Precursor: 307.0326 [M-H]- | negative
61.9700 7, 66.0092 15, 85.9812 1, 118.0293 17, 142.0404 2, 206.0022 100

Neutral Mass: 308.0402
Candidate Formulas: C12H12N4O2S2 (-0.9 ppm), C10H16Cl2F2O4 (+1.6 ppm), C9H13FN4O3S2 (-4.7 ppm); 45 CHNOPSFCl formulas within 5 ppm
Formula: C12H12N4O2S2
Fragments: 61.9700 NOS-
Groups: sulfonamide; benzene ring
Smiles: c1cccc2c1C(Nc1nnc(CCC)s1)=NS2(=O)=O
Name: N-(5-propyl-1,3,4-thiadiazol-2-yl)-1,2-benzothiazol-3-amine 1,1-dioxide
Instrument: Orbitrap ID-X
Collision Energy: 60% (normalized)
